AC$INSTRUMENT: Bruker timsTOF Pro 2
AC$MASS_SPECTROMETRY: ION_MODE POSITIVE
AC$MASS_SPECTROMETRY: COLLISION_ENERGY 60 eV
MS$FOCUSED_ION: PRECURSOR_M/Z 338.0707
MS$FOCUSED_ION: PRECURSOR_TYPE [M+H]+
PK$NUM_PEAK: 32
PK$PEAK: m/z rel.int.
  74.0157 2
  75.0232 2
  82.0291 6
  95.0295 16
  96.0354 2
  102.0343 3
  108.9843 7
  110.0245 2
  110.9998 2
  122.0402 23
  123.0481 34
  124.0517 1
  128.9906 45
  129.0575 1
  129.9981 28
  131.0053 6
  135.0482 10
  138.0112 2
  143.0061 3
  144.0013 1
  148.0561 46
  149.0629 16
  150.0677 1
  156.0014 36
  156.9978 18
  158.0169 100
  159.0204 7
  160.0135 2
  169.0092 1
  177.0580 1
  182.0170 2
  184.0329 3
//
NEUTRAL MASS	337.0629
FORMULA	C15H13ClFN3O3
RDBE	10
GROUPS	amide, lactam, benzene ring, aryl fluoride, aryl chloride
SMILES	Cc1cc(C(=O)NC2CCN(c3ccc(F)c(Cl)c3)C2=O)on1
NAME	N-[1-(3-chloro-4-fluorophenyl)-2-oxopyrrolidin-3-yl]-3-methyl-1,2-oxazole-5-carboxamide
